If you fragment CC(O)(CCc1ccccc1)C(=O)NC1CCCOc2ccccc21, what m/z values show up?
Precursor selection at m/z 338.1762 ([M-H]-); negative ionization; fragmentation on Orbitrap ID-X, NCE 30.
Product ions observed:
Product m/z,RA
338.177,212
192.104,112
175.077,56
162.093,59
147.082,1000
131.051,90
120.046,92
93.035,620
